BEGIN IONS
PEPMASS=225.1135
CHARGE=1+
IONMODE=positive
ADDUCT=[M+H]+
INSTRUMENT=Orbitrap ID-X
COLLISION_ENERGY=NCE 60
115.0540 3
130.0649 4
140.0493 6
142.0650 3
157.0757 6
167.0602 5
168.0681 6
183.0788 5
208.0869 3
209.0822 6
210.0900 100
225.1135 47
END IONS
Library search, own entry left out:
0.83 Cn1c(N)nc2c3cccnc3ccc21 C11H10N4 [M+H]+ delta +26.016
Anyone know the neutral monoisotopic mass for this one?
224.1062
Which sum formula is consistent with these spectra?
C13H12N4
Assigned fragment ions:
210.0900 C12H10N4+; 209.0822 C12H9N4+; 208.0869 C13H10N3+
Equivalents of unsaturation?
10
Molecule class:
Organoheterocyclic compounds > Imidazopyridines
Proposed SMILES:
Cn1c(N)nc2ncc(-c3ccccc3)cc21
What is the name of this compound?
PhIP
